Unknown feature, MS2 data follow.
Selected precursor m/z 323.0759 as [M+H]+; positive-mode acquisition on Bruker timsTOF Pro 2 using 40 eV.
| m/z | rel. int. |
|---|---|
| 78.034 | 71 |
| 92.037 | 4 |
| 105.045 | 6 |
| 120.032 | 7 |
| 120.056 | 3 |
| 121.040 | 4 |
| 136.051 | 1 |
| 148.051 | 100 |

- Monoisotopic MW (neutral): 322.0678
- Formula, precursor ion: C14H10F3N4O2+
- Peak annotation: 148.051 C7H6N3O+; 120.056 C6H6N3+
- Fragment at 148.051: C7H6N3O+
- What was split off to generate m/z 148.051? C7H4F3NO
- From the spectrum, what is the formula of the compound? C14H9F3N4O2
- Equivalents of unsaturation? 11
- Groups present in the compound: amide, benzene ring, pyridine, aryl fluoride
- Putative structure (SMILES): O=C(Cn1nc2ccccn2c1=O)Nc1ccc(F)c(F)c1F
- Library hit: 2-{3-oxo-2H,3H-[1,2,4]triazolo[4,3-a]pyridin-2-yl}-N-(2,3,4-trifluorophenyl)acetamide
